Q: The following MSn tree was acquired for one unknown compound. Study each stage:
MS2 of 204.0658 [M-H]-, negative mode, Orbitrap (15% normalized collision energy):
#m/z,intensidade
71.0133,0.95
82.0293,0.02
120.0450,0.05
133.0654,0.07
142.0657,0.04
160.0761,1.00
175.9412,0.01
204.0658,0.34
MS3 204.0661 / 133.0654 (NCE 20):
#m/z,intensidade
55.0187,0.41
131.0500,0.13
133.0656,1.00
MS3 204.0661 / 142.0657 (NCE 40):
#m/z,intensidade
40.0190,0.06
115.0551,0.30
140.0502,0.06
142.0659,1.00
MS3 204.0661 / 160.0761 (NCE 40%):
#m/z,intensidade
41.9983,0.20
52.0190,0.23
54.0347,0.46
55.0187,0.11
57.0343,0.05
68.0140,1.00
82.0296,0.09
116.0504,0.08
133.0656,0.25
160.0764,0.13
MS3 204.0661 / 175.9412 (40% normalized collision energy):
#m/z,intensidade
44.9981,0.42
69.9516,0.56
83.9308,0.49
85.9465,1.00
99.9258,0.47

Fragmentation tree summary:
C11H10NO3-, minus C2HNO2 gives C9H9O-
C11H10NO3-, minus CH2O3 gives C10H8N-
C11H10NO3-, minus CO2 gives C10H10NO-
1. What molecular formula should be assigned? C11H11NO3
2. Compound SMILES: O=C(O)C1CCN1C(=O)c1ccccc1
